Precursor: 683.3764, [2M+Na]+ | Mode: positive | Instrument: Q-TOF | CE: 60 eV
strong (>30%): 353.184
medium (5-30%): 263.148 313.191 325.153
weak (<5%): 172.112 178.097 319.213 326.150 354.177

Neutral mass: 330.1943. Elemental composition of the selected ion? C38H52N4NaO6+. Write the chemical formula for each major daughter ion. 353.184 C19H26N2NaO3+; 325.153 C17H22N2NaO3+; 313.191 C19H25N2O2+. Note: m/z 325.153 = C17H22N2NaO3+. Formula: C19H26N2O3. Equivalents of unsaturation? 8. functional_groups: amide, methoxy, benzene ring, pyrrolidine. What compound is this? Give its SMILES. CNC(=O)C1(COC)CCCN1C(=O)c1cccc(C2CCC2)c1.
